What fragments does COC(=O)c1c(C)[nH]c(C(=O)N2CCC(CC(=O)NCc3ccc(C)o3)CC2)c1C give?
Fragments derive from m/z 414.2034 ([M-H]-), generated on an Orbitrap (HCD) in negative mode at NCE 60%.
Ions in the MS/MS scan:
41.998	364
81.034	224
93.034	145
110.061	357
124.076	99
141.102	999
152.071	580
167.118	101
177.066	89
195.076	622
221.092	233
235.144	536
